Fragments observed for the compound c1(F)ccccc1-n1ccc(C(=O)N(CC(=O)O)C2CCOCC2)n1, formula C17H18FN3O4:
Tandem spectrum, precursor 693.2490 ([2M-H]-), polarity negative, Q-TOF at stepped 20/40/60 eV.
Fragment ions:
mz,intensity,formula
141.045,9,C9H5N2-
161.052,23,C9H6FN2-
218.073,6,C11H9FN3O-
254.109,2,C15H13FN3-
346.121,100,C17H17FN3O4-
Ion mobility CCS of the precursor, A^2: 250.4
